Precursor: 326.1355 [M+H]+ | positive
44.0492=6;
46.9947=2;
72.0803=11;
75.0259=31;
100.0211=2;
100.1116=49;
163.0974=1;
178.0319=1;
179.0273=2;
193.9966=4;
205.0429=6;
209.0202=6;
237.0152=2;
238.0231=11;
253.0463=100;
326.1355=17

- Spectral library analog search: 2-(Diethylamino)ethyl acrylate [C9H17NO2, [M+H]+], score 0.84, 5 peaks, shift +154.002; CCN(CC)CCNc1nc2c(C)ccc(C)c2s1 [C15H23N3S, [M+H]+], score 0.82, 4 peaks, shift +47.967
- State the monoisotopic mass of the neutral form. 325.1283
- Formula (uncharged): C15H23N3OS2
- Fragment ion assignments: 253.0463 C11H13N2OS2+, 238.0231 C10H10N2OS2+, 100.1116 C6H14N+
- Detected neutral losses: C4H11N (diethylamine) to 253.0463
- Can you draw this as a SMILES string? CCN(CC)CCOc1nc(SC)nc2sc(C)c(C)c12
- Instrument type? Orbitrap ID-X
- CE: stepped or merged NCE 20/30/60
